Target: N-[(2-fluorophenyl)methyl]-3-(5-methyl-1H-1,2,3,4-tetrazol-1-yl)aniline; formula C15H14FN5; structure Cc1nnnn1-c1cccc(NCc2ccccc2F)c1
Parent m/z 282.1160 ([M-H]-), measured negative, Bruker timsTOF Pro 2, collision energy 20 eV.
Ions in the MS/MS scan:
mz,intensity
282.117,100
145.064,96
158.074,32
95.031,28
143.060,10
233.093,10
104.039,8
95.035,7
252.092,6
232.088,5
186.079,4
